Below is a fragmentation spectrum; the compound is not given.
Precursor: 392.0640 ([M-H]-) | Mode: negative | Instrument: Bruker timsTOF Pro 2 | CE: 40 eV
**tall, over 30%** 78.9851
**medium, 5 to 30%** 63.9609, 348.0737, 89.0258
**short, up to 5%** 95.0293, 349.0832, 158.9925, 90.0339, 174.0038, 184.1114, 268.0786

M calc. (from [M-H]-): 392.0640 + 1.0073 = 393.0713 Da
Of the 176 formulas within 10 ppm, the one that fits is C15H20FNO6S2 (-0.8 ppm, RDBE 6).
Can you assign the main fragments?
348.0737 C14H19FNO4S2-, loss of carbon dioxide (CO2)
158.9925 C6H4FO2S-, loss of C9H15NO4S
95.0293 C6H4F-, loss of C9H15NO6S2
78.9851 CH3O2S-, loss of C14H16FNO4S
63.9609 O2S-, loss of C15H19FNO4S
Fragment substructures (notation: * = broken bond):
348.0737 *c1ccc(S(=O)(=O)NC2CCC(CS(C)(=O)=O)CC2)c(F)c1
158.9925 *c1ccc(S(*)(=O)=O)c(F)c1
95.0293 *c1ccc(*)c(F)c1
78.9851 *S(C)(=O)=O
The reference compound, CS(=O)(=O)CC1CCC(NS(=O)(=O)c2ccc(C(=O)O)cc2F)CC1, has the formula C15H20FNO6S2.
